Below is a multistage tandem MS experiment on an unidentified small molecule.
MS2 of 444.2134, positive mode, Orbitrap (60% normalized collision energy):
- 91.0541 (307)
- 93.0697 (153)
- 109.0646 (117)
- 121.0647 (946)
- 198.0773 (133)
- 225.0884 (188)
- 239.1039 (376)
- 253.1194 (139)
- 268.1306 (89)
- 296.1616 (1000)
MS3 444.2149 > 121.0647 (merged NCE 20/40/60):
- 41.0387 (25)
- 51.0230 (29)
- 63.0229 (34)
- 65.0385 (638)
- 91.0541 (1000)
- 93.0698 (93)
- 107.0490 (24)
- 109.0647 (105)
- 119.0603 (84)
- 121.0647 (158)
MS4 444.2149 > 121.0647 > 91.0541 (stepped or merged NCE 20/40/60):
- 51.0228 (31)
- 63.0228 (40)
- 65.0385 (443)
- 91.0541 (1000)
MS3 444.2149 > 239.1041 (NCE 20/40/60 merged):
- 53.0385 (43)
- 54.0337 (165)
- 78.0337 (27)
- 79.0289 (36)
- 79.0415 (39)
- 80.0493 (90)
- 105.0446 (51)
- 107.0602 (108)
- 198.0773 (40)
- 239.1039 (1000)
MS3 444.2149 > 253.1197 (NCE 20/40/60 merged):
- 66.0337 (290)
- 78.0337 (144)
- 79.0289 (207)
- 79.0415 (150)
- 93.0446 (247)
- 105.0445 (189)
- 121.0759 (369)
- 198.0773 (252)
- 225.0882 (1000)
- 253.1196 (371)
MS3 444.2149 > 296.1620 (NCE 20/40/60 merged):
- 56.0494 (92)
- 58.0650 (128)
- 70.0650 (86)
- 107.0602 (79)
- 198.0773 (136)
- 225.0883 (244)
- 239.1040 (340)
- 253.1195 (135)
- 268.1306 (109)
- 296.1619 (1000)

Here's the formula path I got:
C24H26N7O2+ -(C16H17N7O)-> C8H9O+ -(CH2O)-> C7H7+
C24H26N7O2+ -(C12H15NO2)-> C12H11N6+
C24H26N7O2+ -(C11H13NO2)-> C13H13N6+
C24H26N7O2+ -(C9H8O2)-> C15H18N7+
{"adduct": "[M+H]+", "formula": "C24H25N7O2", "smiles": "c1(N2CCCN(C(=O)Cc3ccccc3OC)CC2)ccc2nnc(-c3cccnc3)n2n1"}
